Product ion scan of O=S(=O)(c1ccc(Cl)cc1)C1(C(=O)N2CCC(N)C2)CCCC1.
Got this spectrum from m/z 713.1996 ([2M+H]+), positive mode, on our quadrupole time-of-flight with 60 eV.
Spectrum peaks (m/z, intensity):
strong (>30%): 182.142 [C10H18N2O+] 181.134 [C10H17N2O+] 357.103 [C16H22ClN2O3S+]
medium (5-30%): 95.050 [C6H7O+] 158.966 [C6H4ClOS+]
weak (<5%): 163.123 [C10H15N2+] 164.108 [C10H14NO+]
Ion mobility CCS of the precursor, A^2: 258.6
